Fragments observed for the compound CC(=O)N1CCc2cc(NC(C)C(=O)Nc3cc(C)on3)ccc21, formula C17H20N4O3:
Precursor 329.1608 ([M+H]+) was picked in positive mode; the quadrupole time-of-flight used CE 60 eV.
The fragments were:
w (≤ 5 %) | 91.055; 117.058; 132.081; 176.096
m (5–30 %) | 106.066; 116.050; 118.066; 132.069; 144.082; 159.093; 160.100; 161.108; 203.119
s (> 30 %) | 119.074; 133.077; 134.084
CCS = 182.6
